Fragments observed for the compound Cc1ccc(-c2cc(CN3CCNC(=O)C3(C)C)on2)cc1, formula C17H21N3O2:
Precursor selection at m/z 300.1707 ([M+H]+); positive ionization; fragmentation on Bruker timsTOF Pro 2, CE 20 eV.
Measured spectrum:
M/Z  relative abundance  annotation
84.082  2  C5H10N+
112.077  3  C6H10NO+
113.108  3  C6H13N2+
141.103  7  C7H13N2O+
172.076  4  C11H10NO+
189.103  5  C11H13N2O+
215.119  9  C13H15N2O+
229.134  20  C14H17N2O+
272.176  100  C16H22N3O+
300.172  10  C17H22N3O2+
